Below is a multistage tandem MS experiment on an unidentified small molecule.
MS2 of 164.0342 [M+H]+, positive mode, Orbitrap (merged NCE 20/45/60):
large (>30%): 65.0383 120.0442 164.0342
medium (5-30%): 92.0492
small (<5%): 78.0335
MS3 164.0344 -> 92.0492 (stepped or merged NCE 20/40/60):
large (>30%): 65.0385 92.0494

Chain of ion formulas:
C8H6NO3+ -(C2O3)-> C6H6N+
FORMULA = C8H5NO3
SMILES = O=C(O)c1cc2cnccc2o1
